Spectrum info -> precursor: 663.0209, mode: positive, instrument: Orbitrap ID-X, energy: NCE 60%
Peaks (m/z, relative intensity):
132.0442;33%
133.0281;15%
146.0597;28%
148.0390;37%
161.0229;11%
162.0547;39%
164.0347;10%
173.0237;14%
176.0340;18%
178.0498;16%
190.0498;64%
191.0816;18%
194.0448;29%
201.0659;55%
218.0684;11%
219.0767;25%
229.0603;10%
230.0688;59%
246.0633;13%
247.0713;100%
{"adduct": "[M+H]+", "neutral_mass": "662.0157", "fragments": "247.0713 C12H11N2O4+, 201.0659 C11H9N2O2+, 194.0448 C9H8NO4+", "formula": "C27H22N2O10S4", "rdbe": "18", "smiles": "COc1ccc(C(=O)OC2C=COC=C3C2N2C(=O)C4SSSSC2(C(=O)N4C)C3O)cc1Oc1cc(C=O)ccc1O", "name": "Secoemestrin C"}
